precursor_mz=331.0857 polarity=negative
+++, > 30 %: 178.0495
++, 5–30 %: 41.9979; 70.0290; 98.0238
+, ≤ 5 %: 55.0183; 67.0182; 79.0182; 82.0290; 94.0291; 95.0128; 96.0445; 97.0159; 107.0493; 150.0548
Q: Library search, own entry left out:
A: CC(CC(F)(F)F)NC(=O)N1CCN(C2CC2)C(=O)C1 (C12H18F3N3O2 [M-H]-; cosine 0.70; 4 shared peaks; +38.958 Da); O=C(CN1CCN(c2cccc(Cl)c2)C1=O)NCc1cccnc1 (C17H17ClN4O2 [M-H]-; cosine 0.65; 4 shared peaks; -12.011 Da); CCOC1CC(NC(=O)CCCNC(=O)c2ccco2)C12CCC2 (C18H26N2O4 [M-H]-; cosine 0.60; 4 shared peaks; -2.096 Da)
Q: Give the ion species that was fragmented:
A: [M-H]-
Q: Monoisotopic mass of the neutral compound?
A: 332.0928
Q: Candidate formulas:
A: C17H17ClN2O3 (+0.6 ppm), C13H18FN2O5P (-2.3 ppm), C12H18Cl2N6O (+3.2 ppm), C14H24Cl2F2S (-4.2 ppm); 38 CHNOPSFCl formulas within 5 ppm
Q: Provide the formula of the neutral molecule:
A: C17H17ClN2O3
Q: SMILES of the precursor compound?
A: o1cccc1CNC(=O)C1CC(=O)N(c2ccc(C)c(Cl)c2)C1
Q: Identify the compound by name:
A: 1-(3-chloro-4-methylphenyl)-N-(furan-2-ylmethyl)-5-oxopyrrolidine-3-carboxamide
Q: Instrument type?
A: Orbitrap ID-X
Q: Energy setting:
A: NCE 15/20/60 merged
